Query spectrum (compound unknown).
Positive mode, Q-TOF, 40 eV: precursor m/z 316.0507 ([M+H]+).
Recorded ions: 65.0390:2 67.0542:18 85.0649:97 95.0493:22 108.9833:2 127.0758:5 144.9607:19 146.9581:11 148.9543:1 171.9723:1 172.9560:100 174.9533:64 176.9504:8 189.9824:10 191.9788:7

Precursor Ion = C14H16Cl2NO3+
Fragments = 189.9824 C7H6Cl2NO+, 172.9560 C7H3Cl2O+, 144.9607 C6H3Cl2+, 127.0758 C7H11O2+, 95.0493 C6H7O+, 85.0649 C5H9O+, 67.0542 C5H7+
Formula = C14H15Cl2NO3
Groups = ester; amide; methoxy; benzene ring; aryl chloride
Smiles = COC(=O)CC(NC(=O)c1cccc(Cl)c1Cl)C1CC1
Name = methyl 3-cyclopropyl-3-[(2,3-dichlorophenyl)formamido]propanoate
